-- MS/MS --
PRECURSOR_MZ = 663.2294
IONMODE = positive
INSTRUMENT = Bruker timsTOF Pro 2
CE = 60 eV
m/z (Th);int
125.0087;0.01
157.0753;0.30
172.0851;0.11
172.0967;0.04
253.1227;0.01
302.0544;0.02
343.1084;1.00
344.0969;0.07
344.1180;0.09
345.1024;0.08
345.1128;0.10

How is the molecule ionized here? [2M+Na]+
State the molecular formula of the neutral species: C16H20N2O3S
rdbe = 8
Functional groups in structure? methoxy; sulfonamide; benzene ring; pyridine
Suggested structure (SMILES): COc1ccccc1S(=O)(=O)N(Cc1ccccn1)C(C)C
